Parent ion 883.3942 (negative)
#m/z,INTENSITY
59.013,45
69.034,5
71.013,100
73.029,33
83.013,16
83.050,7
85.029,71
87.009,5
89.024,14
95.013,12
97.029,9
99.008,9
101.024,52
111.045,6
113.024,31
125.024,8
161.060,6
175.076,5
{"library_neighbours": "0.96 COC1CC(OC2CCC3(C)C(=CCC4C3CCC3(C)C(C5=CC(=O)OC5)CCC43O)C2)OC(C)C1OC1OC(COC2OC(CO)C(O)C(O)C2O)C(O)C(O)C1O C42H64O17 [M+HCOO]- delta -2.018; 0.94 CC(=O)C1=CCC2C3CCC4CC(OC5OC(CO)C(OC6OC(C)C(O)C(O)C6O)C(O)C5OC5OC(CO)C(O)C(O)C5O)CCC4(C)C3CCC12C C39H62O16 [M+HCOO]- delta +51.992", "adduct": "[M+HCOO]-", "formula": "C42H62O17", "rdbe": "12", "class": "Organic oxygen compounds > Organooxygen compounds > Carbohydrates and carbohydrate conjugates", "np_class": "Terpenoids; Steroids; Cardenolides", "groups": "lactone; alcohol; methoxy; glycoside; epoxide; steroid-type tetracycle", "name": "Dehydroadynerigenin beta-neritrioside", "smiles": "COC1CC(OC2CCC3(C)C(CCC45OC46CC=C(C4=CC(=O)OC4)C6(C)CCC35)C2)OC(C)C1OC1OC(COC2OC(CO)C(O)C(O)C2O)C(O)C(O)C1O", "reported_from": "Nerium oleander", "instrument": "Orbitrap ID-X", "collision_energy": "NCE 60"}
